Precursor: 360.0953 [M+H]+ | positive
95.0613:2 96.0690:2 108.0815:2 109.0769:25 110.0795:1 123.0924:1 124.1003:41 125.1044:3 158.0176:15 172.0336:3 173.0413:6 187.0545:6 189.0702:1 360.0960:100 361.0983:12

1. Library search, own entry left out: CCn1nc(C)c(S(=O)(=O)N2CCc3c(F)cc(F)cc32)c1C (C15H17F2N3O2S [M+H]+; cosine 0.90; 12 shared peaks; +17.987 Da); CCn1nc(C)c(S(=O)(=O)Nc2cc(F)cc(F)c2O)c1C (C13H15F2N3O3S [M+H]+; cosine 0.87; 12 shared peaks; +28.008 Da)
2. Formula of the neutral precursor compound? C15H19ClFN3O2S
3. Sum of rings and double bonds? 7
4. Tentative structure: C(C)N(c1ccc(Cl)cc1F)S(=O)(=O)c1c(C)nn(CC)c1C
5. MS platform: Bruker timsTOF Pro 2
6. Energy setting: stepped 20/40/60 eV
7. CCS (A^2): 176.0
